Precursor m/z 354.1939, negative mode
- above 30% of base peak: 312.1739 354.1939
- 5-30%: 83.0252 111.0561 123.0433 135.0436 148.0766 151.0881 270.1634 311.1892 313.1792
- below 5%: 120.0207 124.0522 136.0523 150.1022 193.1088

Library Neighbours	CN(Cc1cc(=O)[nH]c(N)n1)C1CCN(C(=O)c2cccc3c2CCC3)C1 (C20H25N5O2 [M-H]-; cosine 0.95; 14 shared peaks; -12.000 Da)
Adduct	[M-H]-
Neutral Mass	355.2008
Formula	C19H25N5O2
Neutral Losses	CHNO (isocyanic acid) to 311.1892
Groups	amide; tertiary amine; benzene ring; pyrrolidine; pyrimidine
Smiles	CCc1ccccc1C(=O)N1CCC(N(C)Cc2cc(=O)[nH]c(N)n2)C1
Instrument	Bruker timsTOF Pro 2
Collision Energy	40 eV
Ccs	194.2
